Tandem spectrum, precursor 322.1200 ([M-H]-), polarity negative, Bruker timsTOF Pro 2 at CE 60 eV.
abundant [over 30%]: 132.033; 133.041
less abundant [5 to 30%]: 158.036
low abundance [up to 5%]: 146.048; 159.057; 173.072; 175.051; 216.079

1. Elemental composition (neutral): C18H17N3O3
2. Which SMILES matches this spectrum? CC1COc2ccccc2CN1C(=O)c1ccc2[nH]c(=O)[nH]c2c1
